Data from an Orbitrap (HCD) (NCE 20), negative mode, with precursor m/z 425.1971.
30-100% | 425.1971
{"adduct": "[M-H]-", "candidate_formulas": "C19H23FN10O (+0.8 ppm), C21H27ClN8 (-0.8 ppm), C26H26N4O2 (-2.8 ppm), C18H28ClFN8O (-3.5 ppm), C23H35FO2S2 (-4.4 ppm); 58 CHNOPSFCl formulas within 5 ppm", "formula": "C26H26N4O2"}
